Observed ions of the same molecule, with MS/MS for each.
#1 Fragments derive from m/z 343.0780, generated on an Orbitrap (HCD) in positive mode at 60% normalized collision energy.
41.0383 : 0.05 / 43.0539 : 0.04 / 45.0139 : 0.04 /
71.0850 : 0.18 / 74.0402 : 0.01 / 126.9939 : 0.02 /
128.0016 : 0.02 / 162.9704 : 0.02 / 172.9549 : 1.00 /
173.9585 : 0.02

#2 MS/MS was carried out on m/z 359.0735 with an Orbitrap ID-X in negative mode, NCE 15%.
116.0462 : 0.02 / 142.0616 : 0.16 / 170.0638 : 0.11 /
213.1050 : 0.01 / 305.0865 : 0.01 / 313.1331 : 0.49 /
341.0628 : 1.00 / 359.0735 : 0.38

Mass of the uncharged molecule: 360.0813 from 343.0780 as [M+H-H2O]+, 360.0808 from 359.0735 as [M-H]-.
formula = C14H19BCl2N2O4
fragments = from the [M-H]- precursor, 341.0628 C14H16BCl2N2O3-
name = Ixazomib
smiles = C(=O)(NCC(=O)NC(CC(C)C)B(O)O)c1cc(Cl)ccc1Cl
